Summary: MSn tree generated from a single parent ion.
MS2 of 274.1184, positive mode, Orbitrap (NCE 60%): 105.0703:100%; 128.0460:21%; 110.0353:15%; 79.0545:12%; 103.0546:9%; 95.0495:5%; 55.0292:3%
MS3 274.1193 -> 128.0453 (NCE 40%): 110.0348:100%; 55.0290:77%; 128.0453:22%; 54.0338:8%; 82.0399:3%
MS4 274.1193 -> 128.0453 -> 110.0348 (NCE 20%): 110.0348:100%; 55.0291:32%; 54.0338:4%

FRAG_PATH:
C14H16N3O3+ -(C10H10O)-> C4H6N3O2+ -(H2O)-> C4H4N3O+
1. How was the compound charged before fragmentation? [M+H]+
2. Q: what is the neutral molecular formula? C14H15N3O3
3. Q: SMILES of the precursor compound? COC(=O)c1[nH]ncc1NC(=O)C(C)c1ccccc1
